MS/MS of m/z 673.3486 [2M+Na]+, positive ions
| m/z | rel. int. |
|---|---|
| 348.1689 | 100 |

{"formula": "C19H23N3O2", "fragments": "348.1689 C19H23N3NaO2+", "instrument": "Bruker timsTOF Pro 2", "collision_energy": "20/40/60 eV combined", "ccs": "261.2"}
